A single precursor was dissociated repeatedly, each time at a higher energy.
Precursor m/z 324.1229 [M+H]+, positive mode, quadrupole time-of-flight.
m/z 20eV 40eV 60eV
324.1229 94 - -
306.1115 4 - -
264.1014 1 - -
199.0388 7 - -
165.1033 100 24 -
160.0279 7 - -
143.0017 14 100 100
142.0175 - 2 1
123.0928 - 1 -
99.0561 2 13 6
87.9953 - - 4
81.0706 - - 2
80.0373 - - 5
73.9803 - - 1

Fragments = 143.0017 C5H4ClN2O+, 99.0561 C4H7N2O+
Formula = C14H18ClN5O2
Smiles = c1(C)nnc(CC2CCC(NC(=O)c3nn(C)cc3Cl)C2)o1
